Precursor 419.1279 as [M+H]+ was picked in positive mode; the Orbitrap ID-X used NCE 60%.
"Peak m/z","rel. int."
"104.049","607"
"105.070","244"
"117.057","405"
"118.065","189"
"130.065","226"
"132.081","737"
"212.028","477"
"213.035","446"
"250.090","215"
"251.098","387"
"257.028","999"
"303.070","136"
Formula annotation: C20H20ClFN4O3. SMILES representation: CNC(=O)CNC(=O)c1cccc(NC2CCN(c3ccc(Cl)c(F)c3)C2=O)c1.
